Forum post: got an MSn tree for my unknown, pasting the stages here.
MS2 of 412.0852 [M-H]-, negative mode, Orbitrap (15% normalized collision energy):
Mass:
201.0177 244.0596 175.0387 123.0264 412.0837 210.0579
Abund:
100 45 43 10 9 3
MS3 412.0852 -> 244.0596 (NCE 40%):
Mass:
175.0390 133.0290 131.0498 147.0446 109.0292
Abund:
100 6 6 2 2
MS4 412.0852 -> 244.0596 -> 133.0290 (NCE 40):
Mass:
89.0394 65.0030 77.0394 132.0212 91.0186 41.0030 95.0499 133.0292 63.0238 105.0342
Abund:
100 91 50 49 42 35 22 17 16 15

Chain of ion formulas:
C21H18NO6S- -(C8H8O2S)-> C13H10NO4- -(C5H5NO2)-> C8H5O2-
FORMULA: C21H19NO6S
SMILES: O=C(Cc1cc(=O)oc2cc(O)ccc12)NC(CSCc1ccccc1)C(=O)O
NAME: EiM07-29661
